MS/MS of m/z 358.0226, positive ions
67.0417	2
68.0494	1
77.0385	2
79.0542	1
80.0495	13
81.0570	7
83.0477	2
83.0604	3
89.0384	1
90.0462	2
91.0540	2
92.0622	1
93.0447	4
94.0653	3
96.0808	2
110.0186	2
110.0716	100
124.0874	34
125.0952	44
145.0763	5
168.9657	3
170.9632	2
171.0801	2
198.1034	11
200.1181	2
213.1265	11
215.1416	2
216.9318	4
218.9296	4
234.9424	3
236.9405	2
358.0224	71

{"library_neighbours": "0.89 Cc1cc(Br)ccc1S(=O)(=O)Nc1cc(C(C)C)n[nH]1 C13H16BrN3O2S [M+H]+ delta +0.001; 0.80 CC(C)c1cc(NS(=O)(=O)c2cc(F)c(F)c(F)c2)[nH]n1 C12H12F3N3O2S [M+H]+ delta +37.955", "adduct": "[M+H]+", "formula": "C13H16BrN3O2S", "precursor_ion": "C13H17BrN3O2S+", "fragments": "216.9318 C7H6BrOS+, 124.0874 C6H10N3+, 110.0716 C5H8N3+, 94.0653 C6H8N+, 93.0447 C5H5N2+, 80.0495 C5H6N+", "diagnostic_ions": "77.0385 = phenyl", "smiles": "Cc1cccc(S(=O)(=O)Nc2cc(C(C)C)n[nH]2)c1Br", "name": "2-bromo-3-methyl-N-[3-(propan-2-yl)-1H-pyrazol-5-yl]benzene-1-sulfonamide", "instrument": "Bruker timsTOF Pro 2", "collision_energy": "20/40/60 eV combined", "ccs": "171.7"}
